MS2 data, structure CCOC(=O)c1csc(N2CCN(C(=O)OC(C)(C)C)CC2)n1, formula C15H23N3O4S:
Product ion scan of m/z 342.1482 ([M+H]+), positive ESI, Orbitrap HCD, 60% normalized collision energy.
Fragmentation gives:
56.0493:31 57.0697:8 83.9900:3 84.0679:4 85.0758:17 127.0322:4 134.0711:6 135.0789:7 139.0323:3 168.0589:5 196.0539:8 212.0489:5 214.0645:100 222.0332:3 240.0438:3 258.0544:54
